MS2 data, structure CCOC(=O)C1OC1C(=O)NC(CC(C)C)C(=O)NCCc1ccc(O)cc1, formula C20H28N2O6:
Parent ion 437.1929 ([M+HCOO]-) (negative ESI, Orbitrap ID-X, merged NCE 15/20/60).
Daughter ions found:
**HIGH, above 30% of base peak** 391.1856 [C20H27N2O6-]
**MID, 5-30%** 345.1435 [C18H21N2O5-], 169.0977 [C8H13N2O2-], 119.0498 [C8H7O-], 317.1491 [C17H21N2O4-], 347.1958 [C19H27N2O4-], 155.0821 [C7H11N2O2-], 373.1749 [C20H25N2O5-], 289.1543 [C16H21N2O3-], 327.1334 [C18H19N2O4-], 41.9981 [CNO-]
**LOW, below 5%** 44.9977 [CHO2-]
